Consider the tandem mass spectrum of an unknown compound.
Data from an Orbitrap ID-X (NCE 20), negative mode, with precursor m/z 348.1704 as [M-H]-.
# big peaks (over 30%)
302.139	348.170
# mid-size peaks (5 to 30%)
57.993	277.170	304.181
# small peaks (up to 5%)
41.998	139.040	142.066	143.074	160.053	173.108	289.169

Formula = C21H23N3O2
Smiles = Cc1[nH]c2ccccc2c1CCNCc1ccc(C=CC(=O)NO)cc1
Name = Panobinostat
